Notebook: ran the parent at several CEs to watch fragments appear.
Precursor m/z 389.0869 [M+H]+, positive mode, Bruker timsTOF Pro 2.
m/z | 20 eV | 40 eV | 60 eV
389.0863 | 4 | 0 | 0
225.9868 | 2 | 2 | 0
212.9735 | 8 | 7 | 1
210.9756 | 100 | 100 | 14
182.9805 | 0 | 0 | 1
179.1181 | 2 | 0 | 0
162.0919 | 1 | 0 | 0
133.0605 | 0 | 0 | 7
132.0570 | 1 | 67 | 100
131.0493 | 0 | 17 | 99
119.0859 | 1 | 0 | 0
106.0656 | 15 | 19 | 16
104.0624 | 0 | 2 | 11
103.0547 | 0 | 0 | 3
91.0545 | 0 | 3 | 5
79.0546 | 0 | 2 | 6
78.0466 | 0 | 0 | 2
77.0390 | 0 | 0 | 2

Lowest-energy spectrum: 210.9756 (C9H8BrO+) on top. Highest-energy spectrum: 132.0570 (C9H8O+) on top.
formula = C19H21BrN2O2
smiles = CC(C(=O)NC1CCOc2ccc(Br)cc21)C(N)c1ccccc1
